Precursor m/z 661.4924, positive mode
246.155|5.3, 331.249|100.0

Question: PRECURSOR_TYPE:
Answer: [2M+H]+
Question: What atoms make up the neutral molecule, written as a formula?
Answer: C19H30N4O
Question: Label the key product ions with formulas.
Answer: 331.249 C19H31N4O+
Question: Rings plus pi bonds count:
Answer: 7
Question: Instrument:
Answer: Bruker timsTOF Pro 2
Question: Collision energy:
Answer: 40 eV
Question: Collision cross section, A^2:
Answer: 260.5
